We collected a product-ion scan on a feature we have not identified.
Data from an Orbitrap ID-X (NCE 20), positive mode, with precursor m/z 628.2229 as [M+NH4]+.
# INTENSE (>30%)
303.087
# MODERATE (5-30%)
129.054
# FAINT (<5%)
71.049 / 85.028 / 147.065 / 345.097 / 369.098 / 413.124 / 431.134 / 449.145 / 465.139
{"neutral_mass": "610.1898", "precursor_ion": "C28H38NO15+", "formula": "C28H34O15", "rdbe": "12", "class": "Flavonoids / Flavonoid glycosides", "smiles": "COc1ccc(C2CC(=O)c3c(O)cc(OC4OC(CO)C(O)C(O)C4OC4OC(C)C(O)C(O)C4O)cc3O2)cc1O", "name": "Neohesperidin"}
